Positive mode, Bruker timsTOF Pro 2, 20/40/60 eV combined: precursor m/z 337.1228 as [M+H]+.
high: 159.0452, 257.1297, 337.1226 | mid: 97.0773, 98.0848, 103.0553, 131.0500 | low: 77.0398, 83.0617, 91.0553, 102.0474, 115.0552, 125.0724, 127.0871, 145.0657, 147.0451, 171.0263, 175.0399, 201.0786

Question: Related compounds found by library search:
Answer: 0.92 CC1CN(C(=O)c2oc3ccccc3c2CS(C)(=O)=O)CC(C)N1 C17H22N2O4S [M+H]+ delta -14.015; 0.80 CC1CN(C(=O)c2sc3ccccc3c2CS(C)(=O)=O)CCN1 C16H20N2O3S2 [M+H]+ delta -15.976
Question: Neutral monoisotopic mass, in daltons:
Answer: 336.1144
Question: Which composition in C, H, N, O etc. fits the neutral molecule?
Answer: C16H20N2O4S
Question: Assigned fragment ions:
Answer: 257.1297 C15H17N2O2+, 159.0452 C10H7O2+, 131.0500 C9H7O+, 103.0553 C8H7+, 98.0848 C5H10N2+, 97.0773 C5H9N2+, 77.0398 C6H5+
Question: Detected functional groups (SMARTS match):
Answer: amide, sulfone, secondary amine, benzene ring, piperazine, furan
Question: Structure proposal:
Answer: CC1CNCCN1C(=O)c1oc2ccccc2c1CS(C)(=O)=O
